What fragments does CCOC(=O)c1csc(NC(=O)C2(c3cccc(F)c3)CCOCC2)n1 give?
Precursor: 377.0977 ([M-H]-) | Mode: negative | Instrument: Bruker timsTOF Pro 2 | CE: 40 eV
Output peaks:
(377.100 0.18)
(247.088 0.05)
(179.088 1.00)
(177.072 0.33)
(159.061 0.04)
(149.077 0.08)
(135.062 0.02)
(129.001 0.02)
(121.046 0.03)
